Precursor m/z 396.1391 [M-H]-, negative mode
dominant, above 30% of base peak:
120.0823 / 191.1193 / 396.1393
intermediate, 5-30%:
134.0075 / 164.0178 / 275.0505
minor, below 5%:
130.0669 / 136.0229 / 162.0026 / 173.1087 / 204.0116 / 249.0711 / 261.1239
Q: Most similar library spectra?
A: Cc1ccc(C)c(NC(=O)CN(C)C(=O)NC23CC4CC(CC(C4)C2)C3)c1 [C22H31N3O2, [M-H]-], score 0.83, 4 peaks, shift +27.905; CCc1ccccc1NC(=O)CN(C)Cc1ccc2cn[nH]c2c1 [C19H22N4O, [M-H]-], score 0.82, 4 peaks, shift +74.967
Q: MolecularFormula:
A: C21H23N3O3S
Q: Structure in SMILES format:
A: c1cc(C)c(NC(=O)CN(C)C(=O)CN2C(=O)CSc3ccccc32)cc1C
Q: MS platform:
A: Bruker timsTOF Pro 2
Q: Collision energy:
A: stepped 20/40/60 eV
Q: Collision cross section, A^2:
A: 195.2
